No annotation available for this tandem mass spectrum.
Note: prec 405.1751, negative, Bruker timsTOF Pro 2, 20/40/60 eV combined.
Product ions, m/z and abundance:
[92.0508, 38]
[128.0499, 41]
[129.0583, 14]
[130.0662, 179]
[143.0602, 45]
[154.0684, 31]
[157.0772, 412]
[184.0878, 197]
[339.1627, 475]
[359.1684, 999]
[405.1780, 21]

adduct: [M+HCOO]-
precursor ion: C20H23F2N4O3-
fragments: 359.1684 C19H21F2N4O-, 339.1627 C19H20FN4O-, 184.0878 C11H10N3-, 157.0772 C10H9N2-, 143.0602 C9H7N2-, 128.0499 C9H6N-, 92.0508 C6H6N-
formula: C19H22F2N4O
smiles: O=C(NC1CCC(C(F)F)CC1)N1Cc2cnn(-c3ccccc3)c2C1
